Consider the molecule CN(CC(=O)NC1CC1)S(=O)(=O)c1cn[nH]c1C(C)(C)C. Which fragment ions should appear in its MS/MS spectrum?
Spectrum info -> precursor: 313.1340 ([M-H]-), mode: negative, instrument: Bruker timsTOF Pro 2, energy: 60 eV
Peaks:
107.061	999	C6H7N2-
121.077	160	C7H9N2-
123.093	96	C7H11N2-
Ion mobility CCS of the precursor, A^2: 166.8
